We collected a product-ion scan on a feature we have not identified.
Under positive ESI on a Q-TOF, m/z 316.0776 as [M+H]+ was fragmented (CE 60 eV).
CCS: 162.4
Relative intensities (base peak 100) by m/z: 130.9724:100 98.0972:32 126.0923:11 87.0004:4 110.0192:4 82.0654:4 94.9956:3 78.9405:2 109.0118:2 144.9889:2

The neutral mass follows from [M+H]+ as 316.0776 - 1.0073 = 315.0703 Da.
61 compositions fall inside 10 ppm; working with C14H18ClNO3S (+2.3 ppm; RDBE 6).
Which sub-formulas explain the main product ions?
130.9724 C5H4ClS+, loss of C9H15NO3
126.0923 C7H12NO+, loss of C7H7ClO2S
110.0192 C6H6S+, loss of C8H13ClNO3
98.0972 C6H12N+, loss of C8H7ClO3S
82.0654 C5H8N+, loss of C9H11ClO3S
Structure: CC1C(C(=O)O)CCCN1C(=O)CCc1cc(Cl)cs1 (C14H18ClNO3S).
Spatial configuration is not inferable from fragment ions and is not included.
